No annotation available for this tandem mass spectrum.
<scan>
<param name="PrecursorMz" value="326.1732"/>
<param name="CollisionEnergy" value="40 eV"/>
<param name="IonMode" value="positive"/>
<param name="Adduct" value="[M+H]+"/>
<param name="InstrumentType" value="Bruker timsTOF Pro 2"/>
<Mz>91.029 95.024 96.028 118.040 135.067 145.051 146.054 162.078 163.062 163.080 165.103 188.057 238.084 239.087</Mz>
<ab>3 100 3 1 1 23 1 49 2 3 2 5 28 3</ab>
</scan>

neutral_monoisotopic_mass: 325.1651. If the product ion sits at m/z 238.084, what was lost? C5H12O. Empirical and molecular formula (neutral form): C16H19N7O. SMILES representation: CCC(CC)n1nccc1C(=O)Nc1ccc(-n2cncn2)cn1.
